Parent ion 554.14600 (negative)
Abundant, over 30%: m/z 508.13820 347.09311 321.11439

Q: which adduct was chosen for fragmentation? [M+HCOO]-. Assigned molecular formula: C26H19F4N5O2. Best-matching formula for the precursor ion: C27H20F4N5O4-. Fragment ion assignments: 508.13820 C26H18F4N5O2-. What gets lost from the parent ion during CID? CH2O2 (formic acid from the adduct) to 508.13820. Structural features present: lactam; urea; benzene ring; imidazole; trifluoromethyl; aryl fluoride. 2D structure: c1cc(-c2ncc(C)[nH]2)c2c(c1-c1ccc(NC(=O)Nc3cccc(C(F)(F)F)c3)cc1F)CNC2=O. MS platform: Orbitrap ID-X. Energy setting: 15% (normalized).
